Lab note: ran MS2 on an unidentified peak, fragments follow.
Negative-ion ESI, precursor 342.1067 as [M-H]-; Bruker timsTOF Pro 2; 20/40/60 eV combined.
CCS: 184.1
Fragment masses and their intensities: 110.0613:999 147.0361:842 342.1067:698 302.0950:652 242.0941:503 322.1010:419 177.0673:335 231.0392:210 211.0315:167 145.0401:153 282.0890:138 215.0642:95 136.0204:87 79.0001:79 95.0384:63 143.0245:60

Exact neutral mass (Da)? 343.1144. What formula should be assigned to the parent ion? C15H15F3N3O3-. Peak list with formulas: 322.1010 C15H14F2N3O3-; 302.0950 C15H13FN3O3-; 282.0890 C15H12N3O3-; 231.0392 C9H6F3N2O2-; 215.0642 C9H9F2N2O2-; 145.0401 C8H5N2O-; 136.0204 C7H3FNO-; 110.0613 C6H8NO-. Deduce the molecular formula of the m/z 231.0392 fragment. C9H6F3N2O2-. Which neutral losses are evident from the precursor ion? FH (hydrogen fluoride) to 322.1010. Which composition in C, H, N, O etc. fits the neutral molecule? C15H16F3N3O3. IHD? 8. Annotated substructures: amide, pyridine, trifluoromethyl. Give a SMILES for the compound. CCc1nc(C)c(C(=O)NCc2cccnc2OCC(F)(F)F)o1.
